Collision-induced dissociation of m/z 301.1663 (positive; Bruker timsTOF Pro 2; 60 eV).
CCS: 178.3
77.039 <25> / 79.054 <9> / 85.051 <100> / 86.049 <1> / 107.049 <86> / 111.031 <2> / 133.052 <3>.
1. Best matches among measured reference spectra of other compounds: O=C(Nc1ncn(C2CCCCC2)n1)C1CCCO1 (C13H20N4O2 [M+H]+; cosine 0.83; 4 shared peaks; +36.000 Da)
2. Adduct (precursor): [M+H]+
3. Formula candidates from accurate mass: C16H20N4O2 (+1.3 ppm), C15H25ClN2O2 (-4.8 ppm), C15H24O6 (+5.8 ppm), C9H25FN6S2 (+8.0 ppm), C14H19F3N4 (+9.5 ppm); 26 CHNOPSFCl formulas within 10 ppm
4. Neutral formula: C16H20N4O2
5. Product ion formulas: 107.049 C7H7O+; 85.051 C2H5N4+; 77.039 C6H5+
6. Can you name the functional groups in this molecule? amide, phenol, benzene ring
7. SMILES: O=C(Cc1cccc(O)c1)Nc1ncn(C2CCCCC2)n1
8. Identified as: N-(1-cyclohexyl-1H-1,2,4-triazol-3-yl)-2-(3-hydroxyphenyl)acetamide
